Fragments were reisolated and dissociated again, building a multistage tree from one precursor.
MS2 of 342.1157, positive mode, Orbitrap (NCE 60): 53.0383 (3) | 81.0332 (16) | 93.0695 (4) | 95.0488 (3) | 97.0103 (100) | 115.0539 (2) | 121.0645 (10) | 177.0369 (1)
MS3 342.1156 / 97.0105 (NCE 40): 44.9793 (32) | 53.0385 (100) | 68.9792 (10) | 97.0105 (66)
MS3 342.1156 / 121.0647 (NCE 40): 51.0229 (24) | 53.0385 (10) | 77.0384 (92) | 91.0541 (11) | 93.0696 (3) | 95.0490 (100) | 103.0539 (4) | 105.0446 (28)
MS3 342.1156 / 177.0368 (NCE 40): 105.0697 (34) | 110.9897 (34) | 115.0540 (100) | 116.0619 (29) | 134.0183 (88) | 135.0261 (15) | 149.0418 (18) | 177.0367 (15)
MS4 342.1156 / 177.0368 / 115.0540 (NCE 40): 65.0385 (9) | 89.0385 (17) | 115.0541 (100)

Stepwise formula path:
C19H20NO3S+, minus C14H15NO3 gives C5H5S+
C19H20NO3S+, minus C11H11NO2S gives C8H9O+
C19H20NO3S+, minus C9H11NO2 gives C10H9OS+, minus CH2OS gives C9H7+
1. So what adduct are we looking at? [M+H]+
2. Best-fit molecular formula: C19H19NO3S
3. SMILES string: N(Cc1ccoc1)(Cc1cccs1)C(=O)C(C)Oc1ccccc1
